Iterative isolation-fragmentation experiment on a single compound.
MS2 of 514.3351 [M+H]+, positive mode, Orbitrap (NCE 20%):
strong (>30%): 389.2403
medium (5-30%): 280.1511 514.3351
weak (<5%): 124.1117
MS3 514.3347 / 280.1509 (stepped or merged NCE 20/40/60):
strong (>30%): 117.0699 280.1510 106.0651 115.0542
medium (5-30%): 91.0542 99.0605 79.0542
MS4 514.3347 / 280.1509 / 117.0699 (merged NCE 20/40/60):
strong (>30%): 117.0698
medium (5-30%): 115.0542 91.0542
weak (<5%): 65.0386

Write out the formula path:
C29H42F2N5O+, minus C13H22N4 gives C16H20F2NO+, minus C7H11F2NO gives C9H9+
- Formula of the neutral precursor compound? C29H41F2N5O
- What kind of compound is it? Alkaloids and derivatives / Tropane alkaloids
- Which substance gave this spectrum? Maraviroc
- Which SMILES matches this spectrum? Cc1nnc(C(C)C)n1C1CC2CCC(C1)N2CCC(NC(=O)C1CCC(F)(F)CC1)c1ccccc1
